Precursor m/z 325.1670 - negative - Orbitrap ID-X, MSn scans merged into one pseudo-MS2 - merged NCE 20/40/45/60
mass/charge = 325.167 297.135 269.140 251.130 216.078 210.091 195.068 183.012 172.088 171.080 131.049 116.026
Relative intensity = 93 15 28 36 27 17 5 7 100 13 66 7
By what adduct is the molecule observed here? [M-H]-
What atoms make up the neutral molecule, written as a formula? C18H22N4O2
Which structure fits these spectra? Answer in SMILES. C(c1nc2nccc(C(=O)N3CCOCC34CCC4)c2[nH]1)C1CC1
